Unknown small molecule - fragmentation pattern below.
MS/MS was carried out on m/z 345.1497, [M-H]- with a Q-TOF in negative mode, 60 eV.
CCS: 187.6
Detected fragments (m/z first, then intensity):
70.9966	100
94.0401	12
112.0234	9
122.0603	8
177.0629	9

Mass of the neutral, [M-H]- basis: 345.1497 + 1.0073 = 346.1570 Da
65 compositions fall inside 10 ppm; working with C16H22N6OS (-1.7 ppm; RDBE 9).
Product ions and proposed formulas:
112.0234 C5H6NS-, loss of C11H15N5O
94.0401 C4H4N3-, loss of C12H17N3OS
Here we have 1-[4-(dimethylamino)pyrimidin-5-yl]-3-methyl-3-(2-methyl-4,5,6,7-tetrahydro-1,3-benzothiazol-7-yl)urea, C16H22N6OS, whose SMILES is Cc1nc2c(s1)C(N(C)C(=O)Nc1cncnc1N(C)C)CCC2.
